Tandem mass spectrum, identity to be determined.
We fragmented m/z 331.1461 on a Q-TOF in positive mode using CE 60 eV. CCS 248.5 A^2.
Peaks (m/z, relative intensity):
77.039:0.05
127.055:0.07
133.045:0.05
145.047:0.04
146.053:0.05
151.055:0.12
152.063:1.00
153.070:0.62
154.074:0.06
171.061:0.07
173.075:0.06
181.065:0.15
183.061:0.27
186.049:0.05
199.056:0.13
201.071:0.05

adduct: [M+H]+
formula: C18H19FN2O3
smiles: c1(F)ccccc1Oc1ccccc1CNC(=O)C(C)NC(C)=O
